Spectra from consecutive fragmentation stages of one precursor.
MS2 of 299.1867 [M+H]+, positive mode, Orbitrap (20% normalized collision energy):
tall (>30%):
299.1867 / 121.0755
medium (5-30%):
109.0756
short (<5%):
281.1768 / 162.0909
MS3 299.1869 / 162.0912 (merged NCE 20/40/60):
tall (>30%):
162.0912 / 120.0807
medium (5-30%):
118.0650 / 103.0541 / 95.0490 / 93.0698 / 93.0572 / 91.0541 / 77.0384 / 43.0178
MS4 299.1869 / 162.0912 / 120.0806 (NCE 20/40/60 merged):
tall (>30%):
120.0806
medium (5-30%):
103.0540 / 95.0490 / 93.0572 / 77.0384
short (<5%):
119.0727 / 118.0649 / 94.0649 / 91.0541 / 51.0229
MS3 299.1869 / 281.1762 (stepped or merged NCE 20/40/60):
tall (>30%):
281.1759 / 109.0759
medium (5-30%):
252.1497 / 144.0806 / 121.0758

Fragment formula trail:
C17H23N4O+, minus C7H11N3 gives C10H12NO+, minus C2H2O gives C8H10N+
C17H23N4O+, minus H2O gives C17H21N4+
FORMULA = C17H22N4O
SMILES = CC(=O)Nc1cccc(C(C)NCc2cnc3n2CCC3)c1
